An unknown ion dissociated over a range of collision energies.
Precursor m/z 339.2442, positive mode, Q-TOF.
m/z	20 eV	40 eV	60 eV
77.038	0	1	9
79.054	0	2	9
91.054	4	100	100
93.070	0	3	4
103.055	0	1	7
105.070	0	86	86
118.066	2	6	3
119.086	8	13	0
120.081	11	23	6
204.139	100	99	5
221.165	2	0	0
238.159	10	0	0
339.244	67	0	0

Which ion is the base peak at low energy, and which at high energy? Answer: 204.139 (C13H18NO+) and 91.054 (C7H7+), respectively.
Adduct	[M+H]+
Formula	C22H30N2O
Smiles	CCC(NCc1ccccc1CN1CCC(O)CC1)c1ccccc1
